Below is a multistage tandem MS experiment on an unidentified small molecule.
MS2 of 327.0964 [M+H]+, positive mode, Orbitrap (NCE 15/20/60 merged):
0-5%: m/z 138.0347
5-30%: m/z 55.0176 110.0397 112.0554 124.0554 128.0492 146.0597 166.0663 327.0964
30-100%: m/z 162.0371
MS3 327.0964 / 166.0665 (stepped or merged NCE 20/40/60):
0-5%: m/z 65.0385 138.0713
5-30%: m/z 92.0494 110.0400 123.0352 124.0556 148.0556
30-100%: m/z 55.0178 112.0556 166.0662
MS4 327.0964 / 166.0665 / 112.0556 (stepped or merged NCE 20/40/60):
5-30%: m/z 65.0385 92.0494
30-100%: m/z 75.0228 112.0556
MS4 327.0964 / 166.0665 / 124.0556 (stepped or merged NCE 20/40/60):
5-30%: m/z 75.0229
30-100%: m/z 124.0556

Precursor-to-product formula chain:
C18H16FN2OS+, minus C9H7NS gives C9H9FNO+, minus C3H2O gives C6H7FN+
C18H16FN2OS+, minus C9H7NS gives C9H9FNO+, minus C2H2O gives C7H7FN+
{"formula": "C18H15FN2OS", "smiles": "c1cc2ccccc2nc1SCCC(=O)Nc1ccc(F)cc1"}
